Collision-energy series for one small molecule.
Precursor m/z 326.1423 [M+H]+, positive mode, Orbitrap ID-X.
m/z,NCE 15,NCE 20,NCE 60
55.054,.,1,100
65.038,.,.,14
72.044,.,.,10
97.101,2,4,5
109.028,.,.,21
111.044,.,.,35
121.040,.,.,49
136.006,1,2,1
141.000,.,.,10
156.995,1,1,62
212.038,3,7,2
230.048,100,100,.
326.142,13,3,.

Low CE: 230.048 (C9H12NO4S+) most intense. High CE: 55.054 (C4H7+) most intense.
Write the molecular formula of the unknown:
C16H23NO4S
Identify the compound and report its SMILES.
CC1CCC(N(C)C(=O)CS(=O)(=O)c2ccc(O)cc2)CC1
